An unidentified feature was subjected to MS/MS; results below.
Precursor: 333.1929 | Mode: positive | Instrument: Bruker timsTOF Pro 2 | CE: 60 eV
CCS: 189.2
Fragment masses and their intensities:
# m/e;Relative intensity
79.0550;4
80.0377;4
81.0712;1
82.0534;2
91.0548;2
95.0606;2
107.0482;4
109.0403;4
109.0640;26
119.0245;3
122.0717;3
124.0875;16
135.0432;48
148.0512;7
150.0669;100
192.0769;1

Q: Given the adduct [M+H]+, what is the neutral mass? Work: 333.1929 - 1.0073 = 332.1856 Da.
Accurate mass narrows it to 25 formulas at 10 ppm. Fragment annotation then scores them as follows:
C10H24N10OS +0.3 ppm, 96%
C17H24N4O3 +2.4 ppm, 100%
C10H21FN10O2 +7.0 ppm, 98%
C15H23F3N4O +9.7 ppm, 96%
Top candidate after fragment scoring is C17H24N4O3 at +2.4 ppm with RDBE 8.
Annotated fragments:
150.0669 C7H8N3O+, loss of C10H17NO2
148.0512 C7H6N3O+, loss of C10H19NO2
135.0432 C8H7O2+, loss of C9H18N4O
124.0875 C6H10N3+, loss of C11H15NO3
109.0640 C7H9O+, loss of C10H16N4O2
107.0482 C7H7O+, loss of C10H18N4O2
80.0377 C4H4N2+, loss of C13H21N2O3
Parts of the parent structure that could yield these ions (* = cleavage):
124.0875 *Nc1ccc(N(*)C)nc1
109.0640 *CCCC1OCCC1*
Solution: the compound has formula C17H24N4O3 and SMILES CC(=O)N(C)c1ccc(NC(=O)NC2CCCC3OCCC23)cn1.
